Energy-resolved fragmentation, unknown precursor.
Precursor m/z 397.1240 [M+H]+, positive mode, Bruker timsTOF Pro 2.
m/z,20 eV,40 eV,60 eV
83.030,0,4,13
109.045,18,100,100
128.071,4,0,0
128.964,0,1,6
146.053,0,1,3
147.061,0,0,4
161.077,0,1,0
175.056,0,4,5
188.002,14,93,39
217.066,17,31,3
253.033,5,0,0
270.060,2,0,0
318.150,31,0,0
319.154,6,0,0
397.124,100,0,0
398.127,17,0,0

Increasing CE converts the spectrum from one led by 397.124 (C18H22FN2O5S+) to one led by 109.045 (C7H6F+).
Q: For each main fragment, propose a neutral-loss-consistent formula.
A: 318.150 C18H21FNO3+; 217.066 C13H10FO2+; 188.002 C6H6NO4S+; 109.045 C7H6F+
Q: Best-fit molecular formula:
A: C18H21FN2O5S
Q: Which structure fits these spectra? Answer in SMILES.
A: Cc1oc(S(N)(=O)=O)cc1C(=O)N(Cc1cccc(F)c1)CC1CCCO1
